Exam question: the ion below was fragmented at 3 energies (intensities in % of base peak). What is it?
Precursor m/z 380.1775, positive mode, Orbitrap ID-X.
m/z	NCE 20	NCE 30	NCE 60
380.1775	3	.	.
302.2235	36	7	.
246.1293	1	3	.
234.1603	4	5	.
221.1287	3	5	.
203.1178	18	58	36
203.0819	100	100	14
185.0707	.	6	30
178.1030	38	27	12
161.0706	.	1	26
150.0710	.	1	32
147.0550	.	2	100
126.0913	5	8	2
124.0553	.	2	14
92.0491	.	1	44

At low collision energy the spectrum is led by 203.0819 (C11H11N2O2+); at high energy, 147.0550 (C8H7N2O+) takes over.
{"adduct": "[M+H]+", "formula": "C22H22FN3O2", "smiles": "Fc1cccc2c1C1(CCC1)CN2C(=O)CCCc1ccc2[nH]c(=O)[nH]c2c1"}
